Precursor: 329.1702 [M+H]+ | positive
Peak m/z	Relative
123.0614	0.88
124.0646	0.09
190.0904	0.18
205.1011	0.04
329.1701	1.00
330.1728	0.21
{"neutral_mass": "328.1621", "formula": "C16H25FN2O2S", "smiles": "N(Cc1ccc(C)c(F)c1)C1CCN(S(C)(=O)=O)CC1CC", "instrument": "Bruker timsTOF Pro 2", "collision_energy": "20 eV", "ccs": "174.2"}
